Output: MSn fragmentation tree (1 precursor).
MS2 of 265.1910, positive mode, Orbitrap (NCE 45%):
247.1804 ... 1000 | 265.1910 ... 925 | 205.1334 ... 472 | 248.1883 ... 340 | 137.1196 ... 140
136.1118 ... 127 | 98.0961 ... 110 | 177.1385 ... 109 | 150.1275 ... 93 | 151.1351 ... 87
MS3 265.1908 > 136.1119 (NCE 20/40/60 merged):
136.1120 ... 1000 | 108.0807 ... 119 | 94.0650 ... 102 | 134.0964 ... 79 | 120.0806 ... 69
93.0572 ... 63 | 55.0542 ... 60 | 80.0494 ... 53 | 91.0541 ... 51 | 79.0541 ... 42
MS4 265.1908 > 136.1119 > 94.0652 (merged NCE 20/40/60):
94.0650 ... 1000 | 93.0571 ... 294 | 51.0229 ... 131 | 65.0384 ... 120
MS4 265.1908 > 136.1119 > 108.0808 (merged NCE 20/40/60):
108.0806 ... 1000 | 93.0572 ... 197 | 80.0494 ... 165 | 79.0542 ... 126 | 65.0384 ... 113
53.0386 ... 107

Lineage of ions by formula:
C15H25N2O2+ -(C6H11NO2)-> C9H14N+ -(C3H6)-> C6H8N+
C15H25N2O2+ -(C6H11NO2)-> C9H14N+ -(C2H4)-> C7H10N+
ADDUCT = [M+H]+
FORMULA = C15H24N2O2
NP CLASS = Alkaloids > Lysine alkaloids > Quinolizidine alkaloids
SMILES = O=C1CCCC2C3CCC[N+]4([O-])CCCC(CN12)C34
NAME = Oxysophoridine
REPORTED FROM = Sophora flavescens, Sophora tonkinensis, Sophora alopecuroides, Sophora pachycarpa and 9 more
